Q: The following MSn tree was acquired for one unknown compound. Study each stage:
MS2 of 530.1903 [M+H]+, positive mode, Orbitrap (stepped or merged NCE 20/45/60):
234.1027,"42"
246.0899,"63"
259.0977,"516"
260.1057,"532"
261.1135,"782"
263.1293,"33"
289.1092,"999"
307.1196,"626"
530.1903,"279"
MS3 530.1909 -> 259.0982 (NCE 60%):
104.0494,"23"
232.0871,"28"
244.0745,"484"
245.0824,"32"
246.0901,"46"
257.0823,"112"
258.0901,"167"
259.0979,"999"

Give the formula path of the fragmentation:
C28H23F3N7O+ -(C12H12F3N3O)-> C16H11N4+
{"formula": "C28H22F3N7O", "smiles": "Cc1cn(-c2cc(NC(=O)c3ccc(C)c(Nc4nccc(-c5cccnc5)n4)c3)cc(C(F)(F)F)c2)cn1", "name": "Nilotinib"}
